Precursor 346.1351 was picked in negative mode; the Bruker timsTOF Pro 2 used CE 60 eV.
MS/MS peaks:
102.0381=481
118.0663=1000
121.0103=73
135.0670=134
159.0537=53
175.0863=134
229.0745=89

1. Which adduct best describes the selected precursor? [M-H]-
2. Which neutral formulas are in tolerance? C17H27Cl2NO2 (+1.4 ppm), C16H21N5O2S (+2.2 ppm), C12H27ClFN3O3S (-6.3 ppm), C15H26Cl2F3N (+8.5 ppm); 64 CHNOPSFCl formulas within 10 ppm
3. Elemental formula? C16H21N5O2S
4. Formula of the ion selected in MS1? C16H20N5O2S-
5. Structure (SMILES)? n1nc(C(C)C)sc1NC(=O)N(C)Cc1ccc(C(=O)NC)cc1
